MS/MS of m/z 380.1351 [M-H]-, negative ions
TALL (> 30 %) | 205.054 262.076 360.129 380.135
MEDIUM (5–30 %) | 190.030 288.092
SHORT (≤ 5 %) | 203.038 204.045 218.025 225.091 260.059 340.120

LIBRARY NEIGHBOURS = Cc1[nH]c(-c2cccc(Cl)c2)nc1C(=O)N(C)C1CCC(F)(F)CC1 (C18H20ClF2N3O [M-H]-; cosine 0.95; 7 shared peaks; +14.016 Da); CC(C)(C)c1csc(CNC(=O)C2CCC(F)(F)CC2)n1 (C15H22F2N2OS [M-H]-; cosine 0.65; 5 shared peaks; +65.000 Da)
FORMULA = C19H22ClF2N3O
FRAGMENTS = 360.129 C19H20ClFN3O-; 288.092 C15H15ClN3O-; 262.076 C13H13ClN3O-; 225.091 C13H11N3O-; 205.054 C11H10ClN2-; 203.038 C11H8ClN2-
NAME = 2-(4-chlorophenyl)-N-(4,4-difluorocyclohexyl)-5-ethyl-N-methyl-1H-imidazole-4-carboxamide
SMILES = CCc1[nH]c(-c2ccc(Cl)cc2)nc1C(=O)N(C)C1CCC(F)(F)CC1
INSTRUMENT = Bruker timsTOF Pro 2
COLLISION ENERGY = 40 eV
CCS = 191.6
